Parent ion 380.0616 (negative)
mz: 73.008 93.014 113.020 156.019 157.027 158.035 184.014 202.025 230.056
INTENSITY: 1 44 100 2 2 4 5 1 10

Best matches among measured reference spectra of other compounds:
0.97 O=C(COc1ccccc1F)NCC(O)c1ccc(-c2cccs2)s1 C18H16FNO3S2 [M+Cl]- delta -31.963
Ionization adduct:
[M+Cl]-
What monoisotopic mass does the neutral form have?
345.0925
Which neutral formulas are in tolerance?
C17H13F2N3O3 (-0.9 ppm), C12H14ClF2N7O (+1.6 ppm), C11H23NO7S2 (+1.8 ppm), C12H19N5O3S2 (-2.1 ppm), C14H14F3N3O4 (-4.2 ppm); 47 CHNOPSFCl formulas within 5 ppm
Write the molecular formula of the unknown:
C17H13F2N3O3
For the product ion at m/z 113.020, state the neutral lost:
C11H10ClN3O3
What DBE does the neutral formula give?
12
SMILES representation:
CCOC(=O)c1cnn2ccc(NC(=O)c3c(F)cccc3F)cc12
Instrument:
Orbitrap ID-X
Energy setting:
NCE 60
